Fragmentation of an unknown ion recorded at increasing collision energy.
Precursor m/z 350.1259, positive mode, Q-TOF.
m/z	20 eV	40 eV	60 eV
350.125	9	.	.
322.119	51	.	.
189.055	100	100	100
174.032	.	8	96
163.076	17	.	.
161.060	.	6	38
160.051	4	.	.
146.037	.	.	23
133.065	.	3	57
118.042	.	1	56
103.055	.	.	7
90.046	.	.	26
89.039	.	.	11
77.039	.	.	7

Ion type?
[M+H]+
Assign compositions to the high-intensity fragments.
189.055 C11H9O3+; 163.076 C10H11O2+; 161.060 C10H9O2+; 133.065 C9H9O+
Formula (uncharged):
C18H15N5O3
Annotated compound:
5-methoxy-2-methyl-N-[3-(1H-1,2,3,4-tetrazol-5-yl)phenyl]-1-benzofuran-3-carboxamide
Top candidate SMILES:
C(=O)(Nc1cccc(-c2nnn[nH]2)c1)c1c(C)oc2ccc(OC)cc12
